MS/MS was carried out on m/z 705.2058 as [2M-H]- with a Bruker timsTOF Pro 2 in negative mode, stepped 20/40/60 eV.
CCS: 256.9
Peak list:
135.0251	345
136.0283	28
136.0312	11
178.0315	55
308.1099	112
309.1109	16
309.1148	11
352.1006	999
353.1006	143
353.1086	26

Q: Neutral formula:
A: C20H16FNO4
Q: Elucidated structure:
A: c1ccccc1C1CN(C(=O)c2cc3cccc(F)c3o2)CC1C(=O)O
Q: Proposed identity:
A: (3S,4R)-1-(7-fluoro-1-benzofuran-2-carbonyl)-4-phenylpyrrolidine-3-carboxylic acid
